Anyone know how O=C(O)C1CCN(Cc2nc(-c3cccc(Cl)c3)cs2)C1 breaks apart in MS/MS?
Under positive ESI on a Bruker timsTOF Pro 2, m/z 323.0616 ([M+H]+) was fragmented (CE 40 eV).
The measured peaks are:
peakList:
  207.9984: 93
  195.9987: 20
  167.9799: 159
  128.0713: 1000
  110.0609: 46
Ion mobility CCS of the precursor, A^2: 173.8
